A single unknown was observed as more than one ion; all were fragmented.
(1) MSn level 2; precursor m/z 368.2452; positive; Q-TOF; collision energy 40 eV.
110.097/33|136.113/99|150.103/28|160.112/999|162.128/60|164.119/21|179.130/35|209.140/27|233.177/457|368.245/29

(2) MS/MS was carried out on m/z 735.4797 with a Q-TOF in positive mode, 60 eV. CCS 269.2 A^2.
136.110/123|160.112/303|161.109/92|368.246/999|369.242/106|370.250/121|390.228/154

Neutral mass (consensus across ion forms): 367.2379 from 368.2452 as [M+H]+, 367.2362 from 735.4797 as [2M+H]+
Question: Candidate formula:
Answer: C21H29N5O
Question: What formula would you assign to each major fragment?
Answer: from the [2M+H]+ precursor, 368.246 C21H30N5O+, 161.109 C10H13N2+, 160.112 C11H14N+, 136.110 C9H14N+
Question: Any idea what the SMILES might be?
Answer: c1cc(N2CCCC(N3CCC(c4n[nH]c(CC)n4)CC3)C2=O)ccc1C
